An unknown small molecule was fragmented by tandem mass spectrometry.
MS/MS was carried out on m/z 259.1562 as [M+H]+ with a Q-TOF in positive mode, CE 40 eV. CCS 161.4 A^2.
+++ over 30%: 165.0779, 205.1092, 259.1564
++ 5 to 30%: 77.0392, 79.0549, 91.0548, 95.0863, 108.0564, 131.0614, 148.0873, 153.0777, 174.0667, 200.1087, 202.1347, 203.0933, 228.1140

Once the [M+H]+ adduct is accounted for, M = 259.1562 - 1.0073 = 258.1489 Da.
Candidates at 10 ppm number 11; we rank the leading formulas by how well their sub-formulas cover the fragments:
C14H18N4O +3.3 ppm, 85%
C6H20ClFN8 +2.2 ppm, 48%
C14H26S2 +5.2 ppm, 31%
C11H19FN4O2 -1.1 ppm, 30%
Evidence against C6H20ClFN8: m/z 205.1092 is matched only by C10H13N4O+ from C14H18N4O.
Selected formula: C14H18N4O (error +3.3 ppm, RDBE 8).
Fragment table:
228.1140 C13H14N3O+, loss of methylamine (CH5N)
205.1092 C10H13N4O+, loss of C4H6
165.0779 C7H9N4O+, loss of C7H10
131.0614 C8H7N2+, loss of C6H12N2O
108.0564 C5H6N3+, loss of C9H13NO
91.0548 C7H7+, loss of C7H12N4O
79.0549 C6H7+, loss of C8H12N4O
Observed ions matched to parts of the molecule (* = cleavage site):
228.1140 *C(=O)c1ccc(N2CC3CC=CCC3C2)nn1
205.1092 *C1CN(c2ccc(C(=O)NC)nn2)CC1*
79.0549 *C1CC=CCC1*
The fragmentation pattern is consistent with C1C=CCC2CN(c3ccc(C(=O)NC)nn3)CC12, formula C14H18N4O.
Note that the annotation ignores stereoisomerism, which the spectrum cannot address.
